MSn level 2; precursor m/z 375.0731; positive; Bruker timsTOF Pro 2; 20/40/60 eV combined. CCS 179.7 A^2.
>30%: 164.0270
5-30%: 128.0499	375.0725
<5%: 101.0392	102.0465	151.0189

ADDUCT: [M+H]+
FORMULA: C16H14ClF3N2O3
FRAGMENTS: 128.0499 C9H6N+
GROUPS: carboxylic acid; amide; benzene ring; indole; pyrrolidine; trifluoromethyl; aryl chloride
SMILES: O=C(Cn1ccc2ccc(Cl)cc21)N1CCC(C(=O)O)(C(F)(F)F)C1
